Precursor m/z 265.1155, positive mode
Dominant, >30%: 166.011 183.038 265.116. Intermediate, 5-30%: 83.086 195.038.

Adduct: [M+H]+
Neutral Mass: 264.1074
Formula: C14H14F2N2O
Fragments: 195.038 C9H5F2N2O+, 183.038 C8H5F2N2O+, 166.011 C8H2F2NO+, 83.086 C6H11+
Smiles: CC1(C)CCCN1C(=O)c1c(F)cc(C#N)cc1F
Instrument: Bruker timsTOF Pro 2
Collision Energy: 20 eV
Ccs: 156.6
